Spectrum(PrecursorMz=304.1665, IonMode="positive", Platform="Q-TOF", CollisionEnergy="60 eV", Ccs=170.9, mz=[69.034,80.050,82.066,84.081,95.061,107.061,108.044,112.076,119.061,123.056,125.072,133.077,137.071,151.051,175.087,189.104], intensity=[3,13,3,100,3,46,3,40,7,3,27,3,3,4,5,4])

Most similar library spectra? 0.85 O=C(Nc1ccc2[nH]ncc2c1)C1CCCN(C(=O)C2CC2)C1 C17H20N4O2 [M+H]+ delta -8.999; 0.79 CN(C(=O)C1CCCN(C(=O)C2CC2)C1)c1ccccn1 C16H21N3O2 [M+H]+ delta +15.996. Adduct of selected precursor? [M+H]+. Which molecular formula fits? C16H21N3O3. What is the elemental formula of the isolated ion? C16H22N3O3+. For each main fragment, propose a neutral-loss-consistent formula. 175.087 C10H11N2O+, 151.051 C7H7N2O2+, 125.072 C6H9N2O+, 119.061 C7H7N2+, 112.076 C6H10NO+, 107.061 C6H7N2+, 84.081 C5H10N+, 80.050 C5H6N+. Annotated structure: O=C(Nc1cnccc1CO)C1CCCN(C(=O)C2CC2)C1. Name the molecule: 1-cyclopropanecarbonyl-N-[4-(hydroxymethyl)pyridin-3-yl]piperidine-3-carboxamide.
